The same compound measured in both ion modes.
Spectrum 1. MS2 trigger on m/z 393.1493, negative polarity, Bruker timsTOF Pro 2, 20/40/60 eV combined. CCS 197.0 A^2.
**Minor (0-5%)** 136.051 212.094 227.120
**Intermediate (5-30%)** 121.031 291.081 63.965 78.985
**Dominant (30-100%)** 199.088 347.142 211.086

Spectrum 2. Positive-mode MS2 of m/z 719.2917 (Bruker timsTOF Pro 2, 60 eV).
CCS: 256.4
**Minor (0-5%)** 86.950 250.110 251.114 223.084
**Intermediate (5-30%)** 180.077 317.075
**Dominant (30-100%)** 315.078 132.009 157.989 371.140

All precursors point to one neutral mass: 348.1511 from 393.1493 as [M+HCOO]-; 348.1512 from 719.2917 as [2M+Na]+.
1. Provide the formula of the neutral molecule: C18H24N2O3S
2. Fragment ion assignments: from the [2M+Na]+ precursor, 315.078 C14H16N2NaO3S+; 223.084 C12H12N2NaO+; 157.989 C3H5NNaO3S+; 132.009 C2H7NNaO2S+; 86.950 NaO2S+
3. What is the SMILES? CC(C)(C)S(=O)(=O)CCNC(=O)NCc1ccc2ccccc2c1
